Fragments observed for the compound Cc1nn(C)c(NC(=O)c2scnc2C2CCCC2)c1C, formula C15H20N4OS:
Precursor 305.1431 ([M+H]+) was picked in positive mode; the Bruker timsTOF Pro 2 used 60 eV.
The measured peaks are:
ms2 = {
    91.0549: 999,
    97.0113: 155,
    98.0067: 145,
    102.0471: 276,
    109.0116: 78,
    111.0796: 89,
    117.0581: 94,
    118.0658: 516,
    124.0222: 82,
    125.0425: 111,
    126.0017: 178,
    126.1036: 213,
    128.0504: 69,
    129.0581: 140,
    130.0660: 151,
    134.0192: 125,
    135.0274: 504,
    136.0235: 285,
    150.0381: 71,
    162.0383: 365
}
CCS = 177.8
